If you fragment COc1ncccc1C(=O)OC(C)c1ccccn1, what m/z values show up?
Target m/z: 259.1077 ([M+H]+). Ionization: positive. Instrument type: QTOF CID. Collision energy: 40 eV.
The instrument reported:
- (77.0391,24)
- (78.0341,348)
- (79.0543,23)
- (80.0494,70)
- (106.0282,45)
- (106.0658,1000)
- (108.0445,29)
- (136.0402,405)
CCS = 153.9
